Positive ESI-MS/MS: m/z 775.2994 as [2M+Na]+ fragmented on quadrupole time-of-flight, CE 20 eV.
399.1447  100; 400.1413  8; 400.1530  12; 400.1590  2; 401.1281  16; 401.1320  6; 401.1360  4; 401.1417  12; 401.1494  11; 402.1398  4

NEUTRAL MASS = 376.1554
FORMULA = C20H25ClN2O3
